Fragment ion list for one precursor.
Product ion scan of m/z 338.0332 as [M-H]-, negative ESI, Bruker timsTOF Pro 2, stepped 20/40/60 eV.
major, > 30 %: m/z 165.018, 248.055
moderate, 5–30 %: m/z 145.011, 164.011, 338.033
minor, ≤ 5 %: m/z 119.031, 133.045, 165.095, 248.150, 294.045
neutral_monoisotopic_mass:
339.0399
Which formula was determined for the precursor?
C15H13FNO3S2-
Major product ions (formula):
248.055 C13H11FNOS-, 165.018 C9H6FS-, 164.011 C9H5FS-, 145.011 C9H5S-
What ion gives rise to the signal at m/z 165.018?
C9H6FS-
Loss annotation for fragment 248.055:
C2H2O2S
Formula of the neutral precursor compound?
C15H14FNO3S2
Count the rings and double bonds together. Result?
9
Which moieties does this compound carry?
carboxylic acid, amide, thioether, benzene ring, thiophene, aryl fluoride
Proposed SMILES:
Cc1c(C(=O)NC2(C(=O)O)CCSC2)sc2cccc(F)c12
